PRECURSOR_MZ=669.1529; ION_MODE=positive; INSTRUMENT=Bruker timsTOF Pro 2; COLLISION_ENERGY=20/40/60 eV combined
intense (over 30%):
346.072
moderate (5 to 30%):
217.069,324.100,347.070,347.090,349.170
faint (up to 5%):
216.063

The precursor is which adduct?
[2M+Na]+
Formula:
C15H17NO5S
What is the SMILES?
S1CCC(NC(=O)c2ccc3c(c2)OCCCO3)(C(=O)O)C1
Putative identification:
3-(3,4-dihydro-2H-1,5-benzodioxepine-7-amido)thiolane-3-carboxylic acid
